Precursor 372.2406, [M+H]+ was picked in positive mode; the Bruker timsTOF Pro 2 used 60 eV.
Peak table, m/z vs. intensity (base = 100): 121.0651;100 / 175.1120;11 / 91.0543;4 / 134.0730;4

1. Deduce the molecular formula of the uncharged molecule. C20H29N5O2
2. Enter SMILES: n1nnc(C(C)(C)C)n1C(C)C(=O)NC1(c2ccc(OC)cc2)CCCC1
3. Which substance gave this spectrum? 2-(5-tert-butyl-1H-1,2,3,4-tetrazol-1-yl)-N-[1-(4-methoxyphenyl)cyclopentyl]propanamide
